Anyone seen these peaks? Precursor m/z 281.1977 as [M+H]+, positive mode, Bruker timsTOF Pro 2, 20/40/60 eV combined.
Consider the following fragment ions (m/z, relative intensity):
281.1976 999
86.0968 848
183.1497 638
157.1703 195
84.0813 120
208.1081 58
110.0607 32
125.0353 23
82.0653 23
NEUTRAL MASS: 280.1899
PRECURSOR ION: C14H25N4O2+
FRAGMENTS: 208.1081 C10H14N3O2+; 183.1497 C10H19N2O+; 157.1703 C9H21N2+; 86.0968 C5H12N+; 84.0813 C5H10N+
NEUTRAL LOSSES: C4H11N (diethylamine) to 208.1081
FORMULA: C14H24N4O2
RDBE: 5
GROUPS: tertiary amine; urea; pyrrolidine
SMILES: Cc1nocc1NC(=O)N1CCC(CN(CC)CC)C1
